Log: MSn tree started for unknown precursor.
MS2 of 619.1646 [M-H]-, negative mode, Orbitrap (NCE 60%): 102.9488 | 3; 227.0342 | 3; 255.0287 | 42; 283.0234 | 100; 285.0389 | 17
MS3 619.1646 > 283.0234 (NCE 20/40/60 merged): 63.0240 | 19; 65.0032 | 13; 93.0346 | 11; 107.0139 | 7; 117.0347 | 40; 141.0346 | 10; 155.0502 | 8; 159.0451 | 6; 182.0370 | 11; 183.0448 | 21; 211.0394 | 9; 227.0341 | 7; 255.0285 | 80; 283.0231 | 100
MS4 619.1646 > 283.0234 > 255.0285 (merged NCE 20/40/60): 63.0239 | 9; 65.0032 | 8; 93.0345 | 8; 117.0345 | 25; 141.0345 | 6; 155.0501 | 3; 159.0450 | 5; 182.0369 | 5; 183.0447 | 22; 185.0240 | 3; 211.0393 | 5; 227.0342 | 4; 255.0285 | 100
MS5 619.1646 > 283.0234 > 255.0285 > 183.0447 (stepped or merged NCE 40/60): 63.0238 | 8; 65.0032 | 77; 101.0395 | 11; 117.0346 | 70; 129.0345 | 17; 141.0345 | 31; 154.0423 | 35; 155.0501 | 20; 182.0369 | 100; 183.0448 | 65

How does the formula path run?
C29H31O15- -(C14H24O9)-> C15H7O6- -(CO)-> C14H7O5-
Formula: C29H32O15
Class: Flavonoid glycosides
Smiles: CC(=O)OC1C(O)C(C)OC(Oc2c(-c3ccc(O)cc3)oc3cc(OC4OC(C)C(O)C(O)C4O)cc(O)c3c2=O)C1O
